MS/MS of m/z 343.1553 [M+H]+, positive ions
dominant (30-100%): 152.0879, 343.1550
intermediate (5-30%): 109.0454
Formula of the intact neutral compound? C16H18F4N4
What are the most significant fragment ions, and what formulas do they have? 152.0879 C9H11FN+, 109.0454 C7H6F+
Assigned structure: C(c1nnc2n1CCCC2C(F)(F)F)N(C)Cc1ccccc1F
Instrument: Bruker timsTOF Pro 2
Which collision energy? 20 eV
